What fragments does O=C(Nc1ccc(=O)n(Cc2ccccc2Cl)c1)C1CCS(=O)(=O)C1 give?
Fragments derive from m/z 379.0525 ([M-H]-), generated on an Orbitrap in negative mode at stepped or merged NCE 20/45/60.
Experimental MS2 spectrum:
m/z: 63.962 i: 398 ion: O2S-
m/z: 64.970 i: 65 ion: HO2S-
m/z: 90.985 i: 328 ion: C2H3O2S-
m/z: 135.019 i: 754 ion: C6H3N2O2-
m/z: 188.058 i: 113 ion: C10H8N2O2-
m/z: 254.036 i: 109
m/z: 313.074 i: 62 ion: C17H14ClN2O2-
m/z: 379.053 i: 1000 ion: C17H16ClN2O4S-
